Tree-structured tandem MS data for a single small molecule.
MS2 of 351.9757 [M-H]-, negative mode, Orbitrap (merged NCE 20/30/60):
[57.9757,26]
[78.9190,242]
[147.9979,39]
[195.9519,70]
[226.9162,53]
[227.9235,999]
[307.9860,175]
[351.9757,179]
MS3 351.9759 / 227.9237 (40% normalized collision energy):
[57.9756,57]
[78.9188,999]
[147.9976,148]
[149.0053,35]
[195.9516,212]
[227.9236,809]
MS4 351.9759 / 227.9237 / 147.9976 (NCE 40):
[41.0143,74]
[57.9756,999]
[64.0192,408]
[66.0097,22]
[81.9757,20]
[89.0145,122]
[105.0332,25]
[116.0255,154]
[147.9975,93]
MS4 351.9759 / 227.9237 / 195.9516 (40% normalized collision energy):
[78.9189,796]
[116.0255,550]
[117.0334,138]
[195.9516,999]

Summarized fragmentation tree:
C13H11BrN3O2S-, minus C7H8O2 gives C6H3BrN3S-, minus BrH gives C6H2N3S-
C13H11BrN3O2S-, minus C7H8O2 gives C6H3BrN3S-, minus S gives C6H3BrN3-
Which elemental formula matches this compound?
C13H12BrN3O2S
In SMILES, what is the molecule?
O=C1OC(CSc2nc3ncc(Br)cc3[nH]2)CC12CC2
